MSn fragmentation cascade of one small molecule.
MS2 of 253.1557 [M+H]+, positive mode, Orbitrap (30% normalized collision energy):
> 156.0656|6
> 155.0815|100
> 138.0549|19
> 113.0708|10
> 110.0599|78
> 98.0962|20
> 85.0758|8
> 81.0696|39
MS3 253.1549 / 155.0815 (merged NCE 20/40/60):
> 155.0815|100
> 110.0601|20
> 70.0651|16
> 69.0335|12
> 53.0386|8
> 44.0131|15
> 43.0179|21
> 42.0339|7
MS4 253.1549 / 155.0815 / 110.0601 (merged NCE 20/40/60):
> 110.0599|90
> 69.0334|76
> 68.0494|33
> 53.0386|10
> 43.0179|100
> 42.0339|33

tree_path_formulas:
C13H21N2O3+, minus C6H10O gives C7H11N2O2+, minus CH3NO gives C6H8NO+
1. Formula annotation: C13H20N2O3
2. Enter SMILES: Cc1noc(C)c1CC(=O)NC1(CO)CCCC1
